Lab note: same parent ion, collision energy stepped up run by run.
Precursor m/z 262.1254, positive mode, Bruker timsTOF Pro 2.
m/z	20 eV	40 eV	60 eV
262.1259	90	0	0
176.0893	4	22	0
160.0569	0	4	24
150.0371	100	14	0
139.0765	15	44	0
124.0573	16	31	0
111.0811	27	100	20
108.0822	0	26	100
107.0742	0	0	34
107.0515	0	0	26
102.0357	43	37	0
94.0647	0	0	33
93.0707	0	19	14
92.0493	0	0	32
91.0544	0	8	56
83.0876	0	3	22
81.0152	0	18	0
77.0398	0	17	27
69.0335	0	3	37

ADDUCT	[M+H]+
FRAGMENTS	176.0893 C8H12F2NO+, 160.0569 C7H8F2NO+, 150.0371 C5H6F2NO2+, 124.0573 C4H8F2NO+, 111.0811 C7H11O+, 102.0357 C4H5FNO+, 94.0647 C6H8N+, 92.0493 C6H6N+
FORMULA	C12H17F2NO3
SMILES	C=C(C)C1OCCC1C(=O)N1CC(OC(F)F)C1
